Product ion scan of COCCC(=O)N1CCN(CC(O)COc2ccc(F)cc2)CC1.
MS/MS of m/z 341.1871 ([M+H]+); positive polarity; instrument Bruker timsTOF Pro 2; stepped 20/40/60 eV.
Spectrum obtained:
99.092 15 C5H11N2+
124.076 6 C7H10NO+
125.108 8 C7H13N2+
151.056 4 C9H8FO+
156.102 4 C8H14NO2+
212.109 5 C11H15FNO2+
237.140 5 C13H18FN2O+
255.151 36 C13H20FN2O2+
266.119 6 C14H17FNO3+
298.145 9 C15H21FNO4+
309.161 7 C16H22FN2O3+
341.188 100 C17H26FN2O4+
